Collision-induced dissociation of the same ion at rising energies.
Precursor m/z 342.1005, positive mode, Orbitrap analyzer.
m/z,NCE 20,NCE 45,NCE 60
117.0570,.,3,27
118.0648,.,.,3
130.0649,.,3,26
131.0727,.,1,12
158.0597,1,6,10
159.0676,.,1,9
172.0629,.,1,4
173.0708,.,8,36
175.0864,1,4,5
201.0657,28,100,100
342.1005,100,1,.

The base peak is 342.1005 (C18H17ClN3O2+) when the collision energy is low and 201.0657 (C11H9N2O2+) when it is high.
{"adduct": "[M+H]+", "fragments": "201.0657 C11H9N2O2+, 173.0708 C10H9N2O+, 131.0727 C9H9N+, 130.0649 C9H8N+, 117.0570 C8H7N+", "formula": "C18H16ClN3O2", "smiles": "O=C(NCc1ccc(Cl)cc1)NCc1ccc(-c2ccoc2)nc1"}
